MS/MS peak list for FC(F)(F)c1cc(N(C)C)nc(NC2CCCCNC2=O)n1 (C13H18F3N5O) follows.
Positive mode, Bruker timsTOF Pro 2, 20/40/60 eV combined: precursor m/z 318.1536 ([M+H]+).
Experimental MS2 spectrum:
Mz = [84.0809, 145.0563, 158.0528, 161.0326, 165.0636, 167.0729, 187.0796, 207.0858, 318.1542]
relInt = [58, 2, 6, 2, 3, 3, 13, 100, 91]
CCS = 168.8
